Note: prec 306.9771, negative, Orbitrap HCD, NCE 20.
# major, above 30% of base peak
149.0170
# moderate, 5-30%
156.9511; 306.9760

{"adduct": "[M-H]-", "formula": "C13H9ClN2OS2", "groups": "amide, benzene ring, thiophene, thiazole, aryl chloride", "smiles": "O=C(Cc1ccc(Cl)s1)Nc1nc2ccccc2s1"}
